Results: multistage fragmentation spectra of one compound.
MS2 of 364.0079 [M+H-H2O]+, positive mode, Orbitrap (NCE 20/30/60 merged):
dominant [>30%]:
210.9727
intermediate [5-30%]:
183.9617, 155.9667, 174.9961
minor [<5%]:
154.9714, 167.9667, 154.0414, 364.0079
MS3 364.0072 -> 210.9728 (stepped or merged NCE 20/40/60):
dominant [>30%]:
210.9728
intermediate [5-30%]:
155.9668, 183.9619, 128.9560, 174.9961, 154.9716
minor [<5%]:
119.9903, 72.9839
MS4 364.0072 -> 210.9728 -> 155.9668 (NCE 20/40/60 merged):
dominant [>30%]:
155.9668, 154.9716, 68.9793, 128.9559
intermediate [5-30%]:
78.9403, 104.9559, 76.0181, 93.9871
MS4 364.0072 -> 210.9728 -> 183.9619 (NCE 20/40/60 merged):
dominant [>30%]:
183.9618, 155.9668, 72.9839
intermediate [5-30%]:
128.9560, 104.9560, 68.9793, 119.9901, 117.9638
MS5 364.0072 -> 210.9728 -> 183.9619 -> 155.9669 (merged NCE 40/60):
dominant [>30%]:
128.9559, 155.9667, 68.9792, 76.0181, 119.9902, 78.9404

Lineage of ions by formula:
C16H12Cl2N3OS+ -(C8H8ClN)-> C8H4ClN2OS+ -(C2HNO)-> C6H3ClNS+
C16H12Cl2N3OS+ -(C8H8ClN)-> C8H4ClN2OS+ -(CHN)-> C7H3ClNOS+ -(CO)-> C6H3ClNS+
{"formula": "C16H13Cl2N3O2S", "smiles": "O=C(NCC(O)c1cccc(Cl)c1)c1cn[nH]c1-c1ccc(Cl)s1"}
